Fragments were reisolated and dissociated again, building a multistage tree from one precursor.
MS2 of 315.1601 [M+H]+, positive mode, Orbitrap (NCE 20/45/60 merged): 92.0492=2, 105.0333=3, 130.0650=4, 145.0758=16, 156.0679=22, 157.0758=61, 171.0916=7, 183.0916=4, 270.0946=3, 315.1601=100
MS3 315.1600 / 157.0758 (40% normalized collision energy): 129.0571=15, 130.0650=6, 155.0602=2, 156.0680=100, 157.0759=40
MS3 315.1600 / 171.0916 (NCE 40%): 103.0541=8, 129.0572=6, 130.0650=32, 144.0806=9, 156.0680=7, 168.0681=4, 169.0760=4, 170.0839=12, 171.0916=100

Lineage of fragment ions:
C20H19N4+, minus C10H10N2 gives C10H9N2+
C20H19N4+, minus C9H8N2 gives C11H11N2+
Question: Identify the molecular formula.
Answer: C20H18N4
Question: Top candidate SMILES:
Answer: Cc1nc2ccccc2n1C1CN(c2ccnc3ccccc23)C1
